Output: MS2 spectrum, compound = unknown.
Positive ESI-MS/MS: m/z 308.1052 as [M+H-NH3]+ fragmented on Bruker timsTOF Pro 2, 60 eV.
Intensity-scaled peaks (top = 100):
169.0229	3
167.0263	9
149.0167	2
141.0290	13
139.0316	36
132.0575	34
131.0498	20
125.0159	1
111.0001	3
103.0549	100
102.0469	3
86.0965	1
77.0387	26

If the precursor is [M+H-NH3]+, then M = 308.1052 + 16.0193 = 324.1245 Da.
Within 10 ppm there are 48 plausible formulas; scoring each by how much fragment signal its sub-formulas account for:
C9H21ClN8OS -0.9 ppm, 90%
C16H21ClN2O3 +1.2 ppm, 93%
C15H21N2O4P +1.8 ppm, 93%
Fragments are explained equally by C16H21ClN2O3 and C15H21N2O4P; identified formula C16H21ClN2O3 (+1.2 ppm, RDBE 7).
Fragment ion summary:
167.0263 C9H8ClO+, loss of C7H11NO2
139.0316 C8H8Cl+, loss of C8H11NO3
131.0498 C9H7O+, loss of C7H12ClNO2
103.0549 C8H7+, loss of C8H12ClNO3
77.0387 C6H5+, loss of C10H14ClNO3; phenyl
Fragment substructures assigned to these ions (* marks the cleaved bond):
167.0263 *C1CCOc2ccc(Cl)cc21
131.0498 *c1ccc2c(c1)C(*)CCO2
Note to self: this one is c1(Cl)ccc2c(c1)C(C(=O)N(CCCC)CC(N)=O)CCO2, C16H21ClN2O3.
Closely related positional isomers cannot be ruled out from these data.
